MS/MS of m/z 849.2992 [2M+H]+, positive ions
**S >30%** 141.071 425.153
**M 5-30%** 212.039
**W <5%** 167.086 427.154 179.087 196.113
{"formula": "C23H24N2O4S", "precursor_ion": "C46H49N4O8S2+", "fragments": "212.039 C9H10NO3S+; 167.086 C13H11+; 141.071 C11H9+", "smiles": "CCNS(=O)(=O)c1cccc(C(=O)N2CC(OCc3cccc4ccccc34)C2)c1", "instrument": "Bruker timsTOF Pro 2", "collision_energy": "20/40/60 eV combined", "ccs": "277.9"}
